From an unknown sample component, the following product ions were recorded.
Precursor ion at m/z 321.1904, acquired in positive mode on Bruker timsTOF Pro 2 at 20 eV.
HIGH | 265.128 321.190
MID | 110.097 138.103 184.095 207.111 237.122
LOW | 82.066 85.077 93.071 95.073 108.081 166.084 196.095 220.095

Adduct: [M+H]+
What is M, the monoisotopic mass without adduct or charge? 320.1824
Chemical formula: C14H23F3N4O
Compound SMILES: CC(C)(C)n1cc(CN2CCCC(CO)C2C(F)(F)F)nn1
